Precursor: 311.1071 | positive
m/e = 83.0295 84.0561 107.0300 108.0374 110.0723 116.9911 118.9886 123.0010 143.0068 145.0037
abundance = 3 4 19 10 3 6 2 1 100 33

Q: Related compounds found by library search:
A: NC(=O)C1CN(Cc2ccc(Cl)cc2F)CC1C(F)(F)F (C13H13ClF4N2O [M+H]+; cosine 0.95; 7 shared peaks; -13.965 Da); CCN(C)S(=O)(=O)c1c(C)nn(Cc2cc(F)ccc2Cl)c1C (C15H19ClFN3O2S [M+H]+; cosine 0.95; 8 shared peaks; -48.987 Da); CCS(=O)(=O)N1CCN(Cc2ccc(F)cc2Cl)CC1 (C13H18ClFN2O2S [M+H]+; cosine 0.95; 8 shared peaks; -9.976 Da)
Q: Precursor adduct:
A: [M+H]+
Q: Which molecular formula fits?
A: C14H16ClFN4O
Q: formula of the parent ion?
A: C14H17ClFN4O+
Q: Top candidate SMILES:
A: O1CCN(Cc2cccc(Cl)c2F)CC1c1nncn1C
Q: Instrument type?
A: Bruker timsTOF Pro 2
Q: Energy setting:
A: 60 eV
Q: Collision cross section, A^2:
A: 165.4
